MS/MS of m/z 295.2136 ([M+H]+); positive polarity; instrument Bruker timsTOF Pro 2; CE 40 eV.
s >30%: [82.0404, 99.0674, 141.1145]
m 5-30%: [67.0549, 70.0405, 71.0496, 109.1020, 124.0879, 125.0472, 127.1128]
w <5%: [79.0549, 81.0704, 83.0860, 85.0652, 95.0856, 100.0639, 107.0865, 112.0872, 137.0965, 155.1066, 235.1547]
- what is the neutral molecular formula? C15H26N4O2
- Proposed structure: O=C(NCc1nncn1C(C)C)C1CCCOC1C(C)C
- Name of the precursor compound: 2-(propan-2-yl)-N-{[4-(propan-2-yl)-4H-1,2,4-triazol-3-yl]methyl}oxane-3-carboxamide
